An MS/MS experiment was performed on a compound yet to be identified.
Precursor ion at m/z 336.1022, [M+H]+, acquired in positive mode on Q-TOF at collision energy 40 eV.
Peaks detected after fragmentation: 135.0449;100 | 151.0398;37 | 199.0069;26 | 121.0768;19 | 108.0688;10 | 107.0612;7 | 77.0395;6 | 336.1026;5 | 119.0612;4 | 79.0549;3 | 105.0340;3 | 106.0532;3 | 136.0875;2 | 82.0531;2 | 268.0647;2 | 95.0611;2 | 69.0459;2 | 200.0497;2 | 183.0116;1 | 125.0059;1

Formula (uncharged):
C15H17N3O4S
Structure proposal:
Cc1cc2c(cc1S(=O)(=O)N1CCCC1c1ncc[nH]1)OCO2
